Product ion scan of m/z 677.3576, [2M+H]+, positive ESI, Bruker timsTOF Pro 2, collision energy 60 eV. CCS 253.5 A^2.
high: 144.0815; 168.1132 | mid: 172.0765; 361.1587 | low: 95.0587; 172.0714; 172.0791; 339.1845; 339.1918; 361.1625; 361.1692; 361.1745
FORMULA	C19H22N4O2
GROUPS	amide, benzene ring, indole, piperidine
SMILES	Cc1nc(C2CCCN(C(=O)Cc3cn(C)c4ccccc34)C2)no1
